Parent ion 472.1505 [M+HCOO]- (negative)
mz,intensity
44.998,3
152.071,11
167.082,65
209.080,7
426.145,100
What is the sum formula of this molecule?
C20H21F4N3O3
Give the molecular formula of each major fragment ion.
426.145 C20H20F4N3O3-; 167.082 C8H11N2O2-; 152.071 C8H10NO2-
Anyone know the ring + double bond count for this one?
10
2D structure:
O=C(NCC1(c2cc(F)cc(C(F)(F)F)c2)CC1)Nc1cc(C2CCOCC2)on1
MS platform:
Orbitrap ID-X
Collision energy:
merged NCE 15/20/60
